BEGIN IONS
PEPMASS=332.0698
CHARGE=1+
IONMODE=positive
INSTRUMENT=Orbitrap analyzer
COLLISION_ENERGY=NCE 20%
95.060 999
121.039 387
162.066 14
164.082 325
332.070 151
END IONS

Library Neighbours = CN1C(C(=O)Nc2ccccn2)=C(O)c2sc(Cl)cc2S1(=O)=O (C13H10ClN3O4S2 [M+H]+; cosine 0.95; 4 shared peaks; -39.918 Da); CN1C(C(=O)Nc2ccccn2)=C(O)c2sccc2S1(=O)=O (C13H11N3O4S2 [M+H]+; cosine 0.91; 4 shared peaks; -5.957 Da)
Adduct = [M+H]+
Neutral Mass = 331.0627
Candidate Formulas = C15H13N3O4S (-0.5 ppm), C16H6FN7O (+2.2 ppm), C12H11F2N3O6 (+2.8 ppm); 42 CHNOPSFCl formulas within 5 ppm
Formula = C15H13N3O4S
Fragments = 164.082 C8H10N3O+, 121.039 C6H5N2O+, 95.060 C5H7N2+
Class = Organoheterocyclic compounds > Benzothiazines
Smiles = CN1C(C(=O)Nc2ccccn2)=C(O)c2ccccc2S1(=O)=O
Name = piroxicam
